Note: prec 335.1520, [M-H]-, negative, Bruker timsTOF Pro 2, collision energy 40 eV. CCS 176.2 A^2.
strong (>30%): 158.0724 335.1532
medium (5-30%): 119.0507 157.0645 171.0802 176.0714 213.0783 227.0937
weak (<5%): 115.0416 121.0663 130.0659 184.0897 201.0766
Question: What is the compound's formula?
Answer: C19H20N4O2
Question: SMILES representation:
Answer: c1(CCCNC(=O)c2ccc(-c3nnc(C)[nH]3)cc2)ccc(O)cc1
